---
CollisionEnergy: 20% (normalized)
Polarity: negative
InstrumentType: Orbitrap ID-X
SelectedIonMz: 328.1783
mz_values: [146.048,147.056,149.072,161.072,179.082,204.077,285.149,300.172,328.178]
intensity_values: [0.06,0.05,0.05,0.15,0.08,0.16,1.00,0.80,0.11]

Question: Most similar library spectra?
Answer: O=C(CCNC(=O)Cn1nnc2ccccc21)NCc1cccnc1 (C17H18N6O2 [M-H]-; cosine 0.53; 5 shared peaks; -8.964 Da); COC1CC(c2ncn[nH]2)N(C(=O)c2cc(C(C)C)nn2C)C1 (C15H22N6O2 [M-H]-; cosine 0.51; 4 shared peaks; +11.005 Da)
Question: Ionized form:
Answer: [M-H]-
Question: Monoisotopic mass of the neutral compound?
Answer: 329.1852
Question: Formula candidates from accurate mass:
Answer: C17H23N5O2 (+1.2 ppm), C9H27N7O4S (+3.2 ppm), C12H24ClN9 (+3.8 ppm), C16H28ClN3O2 (-4.3 ppm); 12 CHNOPSFCl formulas within 5 ppm
Question: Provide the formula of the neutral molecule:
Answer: C17H23N5O2
Question: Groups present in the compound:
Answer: amide; methoxy; pyridine
Question: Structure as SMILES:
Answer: COc1ccc(-c2cn(CC(=O)NC3CCCCCC3)nn2)cn1
